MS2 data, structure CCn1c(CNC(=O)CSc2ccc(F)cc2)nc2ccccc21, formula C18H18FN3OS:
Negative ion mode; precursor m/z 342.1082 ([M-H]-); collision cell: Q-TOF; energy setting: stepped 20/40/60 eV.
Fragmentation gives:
127.003,100 141.018,8 95.031,8 342.108,8 117.046,6
Collision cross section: 181.0
